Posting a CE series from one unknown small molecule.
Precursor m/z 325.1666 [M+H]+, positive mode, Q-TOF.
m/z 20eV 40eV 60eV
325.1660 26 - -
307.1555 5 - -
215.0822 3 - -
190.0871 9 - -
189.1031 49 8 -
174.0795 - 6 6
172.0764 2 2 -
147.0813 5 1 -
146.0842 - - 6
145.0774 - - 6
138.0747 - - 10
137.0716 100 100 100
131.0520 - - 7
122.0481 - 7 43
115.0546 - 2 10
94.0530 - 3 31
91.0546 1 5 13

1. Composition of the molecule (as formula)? C18H20N4O2
2. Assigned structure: COc1cccc(C2(c3noc(-c4cc(C(C)C)[nH]n4)n3)CC2)c1
